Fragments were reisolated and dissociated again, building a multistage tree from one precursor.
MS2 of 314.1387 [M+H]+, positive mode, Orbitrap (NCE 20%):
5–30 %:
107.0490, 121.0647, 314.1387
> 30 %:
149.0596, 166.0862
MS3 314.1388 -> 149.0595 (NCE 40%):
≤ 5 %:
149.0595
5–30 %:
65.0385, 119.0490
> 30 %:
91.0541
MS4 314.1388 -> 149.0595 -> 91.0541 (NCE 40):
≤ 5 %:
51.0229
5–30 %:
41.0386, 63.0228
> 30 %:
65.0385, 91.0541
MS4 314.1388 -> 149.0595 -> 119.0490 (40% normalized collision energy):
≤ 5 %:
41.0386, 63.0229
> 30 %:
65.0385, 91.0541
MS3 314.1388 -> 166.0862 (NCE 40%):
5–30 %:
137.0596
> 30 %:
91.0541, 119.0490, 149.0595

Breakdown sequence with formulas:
C18H20NO4+ -(C9H11NO2)-> C9H9O2+ -(C2H2O2)-> C7H7+
C18H20NO4+ -(C9H11NO2)-> C9H9O2+ -(CH2O)-> C8H7O+
C18H20NO4+ -(C9H8O2)-> C9H12NO2+
Question: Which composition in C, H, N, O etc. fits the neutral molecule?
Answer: C18H19NO4
Question: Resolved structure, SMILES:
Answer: O=C(NCCc1ccc2c(c1)OCO2)c1ccccc1CCO
